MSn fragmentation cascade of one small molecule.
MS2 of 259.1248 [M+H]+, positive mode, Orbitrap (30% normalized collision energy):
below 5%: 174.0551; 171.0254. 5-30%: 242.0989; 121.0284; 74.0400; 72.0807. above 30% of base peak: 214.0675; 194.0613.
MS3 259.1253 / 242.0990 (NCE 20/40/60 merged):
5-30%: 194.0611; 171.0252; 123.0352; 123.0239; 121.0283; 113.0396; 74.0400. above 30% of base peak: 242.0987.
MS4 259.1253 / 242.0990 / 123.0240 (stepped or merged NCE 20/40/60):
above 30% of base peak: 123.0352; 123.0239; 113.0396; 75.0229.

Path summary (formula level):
C12H17F2N2O2+, minus H3N gives C12H14F2NO2+, minus C5H10FNO gives C7H4FO+
FORMULA	C12H16F2N2O2
SMILES	CCNCCNC(=O)c1ccccc1OC(F)F
